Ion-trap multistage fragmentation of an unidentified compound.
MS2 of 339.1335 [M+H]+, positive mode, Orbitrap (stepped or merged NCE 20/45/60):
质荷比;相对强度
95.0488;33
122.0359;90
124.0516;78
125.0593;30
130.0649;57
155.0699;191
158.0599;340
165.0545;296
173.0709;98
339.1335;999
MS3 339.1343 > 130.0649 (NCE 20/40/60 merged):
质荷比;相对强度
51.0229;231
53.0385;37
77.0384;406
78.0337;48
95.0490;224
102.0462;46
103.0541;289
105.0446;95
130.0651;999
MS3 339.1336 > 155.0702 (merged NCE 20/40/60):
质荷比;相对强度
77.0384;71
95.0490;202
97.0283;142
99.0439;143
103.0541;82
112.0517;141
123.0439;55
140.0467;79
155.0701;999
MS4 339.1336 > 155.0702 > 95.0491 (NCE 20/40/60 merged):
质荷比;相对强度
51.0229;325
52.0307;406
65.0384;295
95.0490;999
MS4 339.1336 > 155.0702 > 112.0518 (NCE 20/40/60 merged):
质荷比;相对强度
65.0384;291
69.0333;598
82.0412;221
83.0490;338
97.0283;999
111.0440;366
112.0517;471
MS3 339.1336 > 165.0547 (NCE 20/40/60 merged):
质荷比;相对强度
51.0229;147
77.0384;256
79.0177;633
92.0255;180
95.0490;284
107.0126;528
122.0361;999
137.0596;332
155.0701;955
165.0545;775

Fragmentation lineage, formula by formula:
C19H19N2O4+ -(C10H11NO4)-> C9H8N+
C19H19N2O4+ -(C10H10N2O)-> C9H9O3+
Question: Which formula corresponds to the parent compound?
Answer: C19H18N2O4
Question: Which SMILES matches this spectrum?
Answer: COc1cc(OC)cc(C(=O)NCc2ccc(-c3ccoc3)nc2)c1
